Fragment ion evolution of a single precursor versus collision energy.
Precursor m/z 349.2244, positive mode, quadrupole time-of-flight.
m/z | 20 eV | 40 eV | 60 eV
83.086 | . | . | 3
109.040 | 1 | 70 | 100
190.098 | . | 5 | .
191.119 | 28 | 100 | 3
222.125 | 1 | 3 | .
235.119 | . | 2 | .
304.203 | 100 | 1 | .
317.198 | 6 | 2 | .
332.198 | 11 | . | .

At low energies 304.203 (C17H26N3O2+) dominates the spectrum; 109.040 (C5H5N2O+) does so at high energies.
PRECURSOR_TYPE: [M+H]+
Formula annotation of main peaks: 332.198 C18H26N3O3+; 304.203 C17H26N3O2+; 191.119 C11H15N2O+; 109.040 C5H5N2O+
What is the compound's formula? C18H28N4O3
Structure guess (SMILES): COCC1(C(N)=O)CCCN1C(=O)c1cc(C)n(C2CCCCC2)n1
